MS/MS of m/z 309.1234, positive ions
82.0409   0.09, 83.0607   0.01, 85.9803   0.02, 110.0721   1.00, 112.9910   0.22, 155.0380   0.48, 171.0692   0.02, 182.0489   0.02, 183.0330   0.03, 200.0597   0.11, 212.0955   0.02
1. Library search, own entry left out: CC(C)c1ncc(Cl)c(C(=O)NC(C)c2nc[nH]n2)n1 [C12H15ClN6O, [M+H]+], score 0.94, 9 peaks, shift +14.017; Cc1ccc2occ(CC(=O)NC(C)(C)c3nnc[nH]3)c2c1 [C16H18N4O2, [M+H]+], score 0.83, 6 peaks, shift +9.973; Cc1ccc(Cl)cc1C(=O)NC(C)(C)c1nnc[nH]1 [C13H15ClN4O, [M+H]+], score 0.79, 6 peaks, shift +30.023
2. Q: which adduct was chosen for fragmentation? [M+H]+
3. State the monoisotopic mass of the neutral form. 308.1152
4. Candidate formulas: C11H21F4O3P (-1.0 ppm), C13H17ClN6O (+2.9 ppm), C12H22Cl2N4O (-3.1 ppm), C12H17N6O2P (+3.5 ppm); 44 CHNOPSFCl formulas within 10 ppm
5. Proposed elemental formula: C13H17ClN6O
6. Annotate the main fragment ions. 200.0597 C8H11ClN3O+; 183.0330 C8H8ClN2O+; 155.0380 C7H8ClN2+; 112.9910 C4H2ClN2+; 110.0721 C5H8N3+
7. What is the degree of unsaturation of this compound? 8
8. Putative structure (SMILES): CC(C)c1ncc(Cl)c(C(=O)NC(C)(C)c2nnc[nH]2)n1
9. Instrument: Bruker timsTOF Pro 2
10. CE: 40 eV
11. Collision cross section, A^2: 176.0
